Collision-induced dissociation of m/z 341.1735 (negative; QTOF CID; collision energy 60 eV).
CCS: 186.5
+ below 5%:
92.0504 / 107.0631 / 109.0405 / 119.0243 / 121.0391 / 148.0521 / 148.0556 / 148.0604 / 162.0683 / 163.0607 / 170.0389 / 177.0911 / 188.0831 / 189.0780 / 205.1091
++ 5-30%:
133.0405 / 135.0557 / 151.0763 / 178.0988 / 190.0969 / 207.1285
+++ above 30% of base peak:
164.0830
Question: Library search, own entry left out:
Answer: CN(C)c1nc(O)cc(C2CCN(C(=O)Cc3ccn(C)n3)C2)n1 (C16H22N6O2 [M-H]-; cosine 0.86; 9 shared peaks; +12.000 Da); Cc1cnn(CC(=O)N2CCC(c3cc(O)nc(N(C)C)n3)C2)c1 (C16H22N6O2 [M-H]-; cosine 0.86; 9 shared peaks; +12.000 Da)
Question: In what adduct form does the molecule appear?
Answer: [M-H]-
Question: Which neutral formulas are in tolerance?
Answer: C17H22N6O2 (+1.0 ppm), C14H23FN6O3 (-2.3 ppm), C15H32Cl2N2O2 (-9.7 ppm); 44 CHNOPSFCl formulas within 10 ppm
Question: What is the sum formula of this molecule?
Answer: C17H22N6O2
Question: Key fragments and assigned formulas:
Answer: 205.1091 C10H13N4O-, 190.0969 C10H12N3O-, 178.0988 C9H12N3O-, 164.0830 C8H10N3O-, 135.0557 C7H7N2O-, 133.0405 C7H5N2O-, 121.0391 C6H5N2O-, 92.0504 C6H6N-
Question: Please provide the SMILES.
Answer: CN(C)c1nc(O)cc(C2CCN(C(=O)c3cnn(C4CC4)c3)C2)n1
Question: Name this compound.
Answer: 6-[1-(1-cyclopropyl-1H-pyrazole-4-carbonyl)pyrrolidin-3-yl]-2-(dimethylamino)pyrimidin-4-ol
